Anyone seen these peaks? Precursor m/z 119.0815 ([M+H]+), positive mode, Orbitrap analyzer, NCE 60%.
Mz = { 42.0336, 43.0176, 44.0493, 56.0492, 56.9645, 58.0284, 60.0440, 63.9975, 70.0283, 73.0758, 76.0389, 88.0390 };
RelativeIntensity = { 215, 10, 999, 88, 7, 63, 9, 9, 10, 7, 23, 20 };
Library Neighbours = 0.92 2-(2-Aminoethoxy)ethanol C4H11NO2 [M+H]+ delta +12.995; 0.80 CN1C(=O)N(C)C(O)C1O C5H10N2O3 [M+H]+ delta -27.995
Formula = C4H10N2O2
Fragments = 56.0492 C3H6N+; 44.0493 C2H6N+; 42.0336 C2H4N+
Rdbe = 1
Np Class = Amino acids and Peptides; Small peptides; Aminoacids
Smiles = CNCC(N)C(=O)O
Name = alpha-Amino-beta-methylaminopropionic acid
Main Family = Cycadaceae
